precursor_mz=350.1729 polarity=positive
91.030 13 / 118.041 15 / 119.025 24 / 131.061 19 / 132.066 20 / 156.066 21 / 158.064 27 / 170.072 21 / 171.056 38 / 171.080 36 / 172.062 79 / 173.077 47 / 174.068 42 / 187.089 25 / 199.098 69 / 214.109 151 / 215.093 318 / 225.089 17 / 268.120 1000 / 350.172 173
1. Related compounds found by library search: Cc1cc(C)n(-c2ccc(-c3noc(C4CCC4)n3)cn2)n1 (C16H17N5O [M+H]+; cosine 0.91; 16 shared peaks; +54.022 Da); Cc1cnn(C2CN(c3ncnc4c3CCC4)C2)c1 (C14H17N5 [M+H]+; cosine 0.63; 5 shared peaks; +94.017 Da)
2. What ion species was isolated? [M+H]+
3. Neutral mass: 349.1651
4. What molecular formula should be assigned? C18H19N7O
5. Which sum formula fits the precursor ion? C18H20N7O+
6. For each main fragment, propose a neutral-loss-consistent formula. 268.120 C14H14N5O+; 214.109 C11H12N5+; 174.068 C9H8N3O+
7. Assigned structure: Cc1cnn(CCc2nc(-c3ccc(-n4nc(C)cc4C)nc3)no2)c1
8. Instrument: Bruker timsTOF Pro 2
9. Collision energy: stepped 20/40/60 eV
10. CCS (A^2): 192.2
